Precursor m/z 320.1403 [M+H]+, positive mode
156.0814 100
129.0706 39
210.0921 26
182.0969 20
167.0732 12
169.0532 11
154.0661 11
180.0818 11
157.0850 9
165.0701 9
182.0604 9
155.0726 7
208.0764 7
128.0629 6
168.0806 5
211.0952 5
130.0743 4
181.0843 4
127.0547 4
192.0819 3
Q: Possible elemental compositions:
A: C19H17N3O2 (+3.0 ppm), C9H23F2N5OS2 (+5.7 ppm), C16H21N3O2S (-7.6 ppm), C9H21N9S2 (-9.7 ppm); 44 CHNOPSFCl formulas within 10 ppm
Q: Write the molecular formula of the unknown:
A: C19H17N3O2
Q: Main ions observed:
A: 210.0921 C14H12NO+; 182.0969 C13H12N+; 180.0818 C13H10N+; 169.0532 C11H7NO+; 167.0732 C12H9N+; 156.0814 C11H10N+; 154.0661 C11H8N+; 129.0706 C10H9+
Q: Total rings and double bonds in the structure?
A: 13
Q: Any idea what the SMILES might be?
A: O=C1CC(c2nc(C3CC3)no2)CN1c1cccc2ccccc12
Q: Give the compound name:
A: 4-(3-cyclopropyl-1,2,4-oxadiazol-5-yl)-1-(naphthalen-1-yl)pyrrolidin-2-one
Q: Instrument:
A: Bruker timsTOF Pro 2
Q: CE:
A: 40 eV
Q: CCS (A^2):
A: 176.3
